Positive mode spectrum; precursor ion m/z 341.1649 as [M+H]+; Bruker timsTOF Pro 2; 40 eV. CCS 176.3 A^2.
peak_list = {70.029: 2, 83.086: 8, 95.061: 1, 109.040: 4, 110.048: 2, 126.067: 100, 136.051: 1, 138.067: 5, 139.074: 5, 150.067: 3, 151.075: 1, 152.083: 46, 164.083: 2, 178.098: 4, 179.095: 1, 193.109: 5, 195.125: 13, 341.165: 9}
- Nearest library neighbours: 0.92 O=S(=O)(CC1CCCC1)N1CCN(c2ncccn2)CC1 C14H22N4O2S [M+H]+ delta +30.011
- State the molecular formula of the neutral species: C15H24N4O3S
- Report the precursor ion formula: C15H25N4O3S+
- Top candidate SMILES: C1CCCC1CS(=O)(=O)N1CCN(c2nccc(OC)n2)CC1
- Any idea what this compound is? 2-(4-cyclopentylmethanesulfonylpiperazin-1-yl)-4-methoxypyrimidine
